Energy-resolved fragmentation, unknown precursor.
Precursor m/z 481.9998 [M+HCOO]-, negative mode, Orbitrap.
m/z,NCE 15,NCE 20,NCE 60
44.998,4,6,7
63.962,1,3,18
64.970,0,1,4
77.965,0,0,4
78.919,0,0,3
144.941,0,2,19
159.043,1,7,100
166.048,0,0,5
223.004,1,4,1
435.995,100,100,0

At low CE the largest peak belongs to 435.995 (C15H14BrF3N3O2S-); by high CE, 159.043 (C8H6F3-) is largest.
fragments: 435.995 C15H14BrF3N3O2S-; 159.043 C8H6F3-; 144.941 C3H2BrN2-; 63.962 O2S-
formula: C15H15BrF3N3O2S
smiles: O=S(=O)(Cc1ccc(C(F)(F)F)cc1)N1CC(Cn2cc(Br)cn2)C1
